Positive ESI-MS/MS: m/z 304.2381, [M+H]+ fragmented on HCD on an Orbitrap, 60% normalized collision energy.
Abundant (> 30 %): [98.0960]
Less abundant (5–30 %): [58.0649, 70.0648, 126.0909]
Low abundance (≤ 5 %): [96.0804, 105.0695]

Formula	C18H29N3O
Smiles	Cc1ccc(C(CNC(=O)C2CCCN(C)C2)N(C)C)cc1
